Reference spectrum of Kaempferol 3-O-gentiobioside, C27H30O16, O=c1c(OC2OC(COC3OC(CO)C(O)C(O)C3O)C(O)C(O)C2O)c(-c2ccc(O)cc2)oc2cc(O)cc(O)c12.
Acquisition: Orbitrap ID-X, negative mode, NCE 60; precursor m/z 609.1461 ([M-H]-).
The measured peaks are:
s (> 30 %): 229.0494, 255.0287 [C14H7O5-], 284.0314 [C15H8O6-], 285.0393 [C15H9O6-]. m (5–30 %): 151.0028 [C7H3O4-], 163.0027 [C8H3O4-], 213.0545, 227.0339, 241.0495 [C14H9O4-], 256.0365 [C14H8O5-], 257.0443 [C14H9O5-]. w (≤ 5 %): 107.0131 [C6H3O2-], 185.0597, 187.0390, 197.0598, 199.0390, 211.0390, 239.0339 [C14H7O4-], 240.0414 [C14H8O4-], 267.0287 [C15H7O5-].
